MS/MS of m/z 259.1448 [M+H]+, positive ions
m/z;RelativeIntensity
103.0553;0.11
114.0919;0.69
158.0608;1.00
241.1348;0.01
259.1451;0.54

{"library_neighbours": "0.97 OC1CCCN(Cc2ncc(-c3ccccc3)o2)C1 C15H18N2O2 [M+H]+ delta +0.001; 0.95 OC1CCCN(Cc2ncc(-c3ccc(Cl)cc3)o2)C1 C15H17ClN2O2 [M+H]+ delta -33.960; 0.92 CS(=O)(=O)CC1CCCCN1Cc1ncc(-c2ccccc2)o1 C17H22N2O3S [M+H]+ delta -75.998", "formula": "C15H18N2O2", "smiles": "OC1CCN(Cc2ncc(-c3ccccc3)o2)CC1", "instrument": "Bruker timsTOF Pro 2", "collision_energy": "20 eV", "ccs": "164.5"}
